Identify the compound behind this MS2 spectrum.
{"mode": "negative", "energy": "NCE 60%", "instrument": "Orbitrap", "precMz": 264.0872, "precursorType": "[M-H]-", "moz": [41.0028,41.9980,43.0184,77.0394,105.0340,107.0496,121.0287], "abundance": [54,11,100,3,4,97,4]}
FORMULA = C13H15NO5
SMILES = O=C(O)C1CN(C(=O)OCc2ccccc2)CCO1
